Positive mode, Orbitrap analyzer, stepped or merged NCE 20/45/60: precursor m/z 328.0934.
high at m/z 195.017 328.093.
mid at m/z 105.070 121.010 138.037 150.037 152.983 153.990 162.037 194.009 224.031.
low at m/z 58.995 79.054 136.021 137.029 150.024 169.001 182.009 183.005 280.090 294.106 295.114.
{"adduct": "[M+H]+", "formula": "C17H17N3S2", "smiles": "n1nc(-c2sc(C)nc2C)ccc1SCc1ccccc1C"}
